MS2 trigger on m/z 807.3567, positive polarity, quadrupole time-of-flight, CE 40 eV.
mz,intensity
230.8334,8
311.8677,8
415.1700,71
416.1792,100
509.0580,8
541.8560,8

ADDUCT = [2M+Na]+
FORMULA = C20H23F3N4O
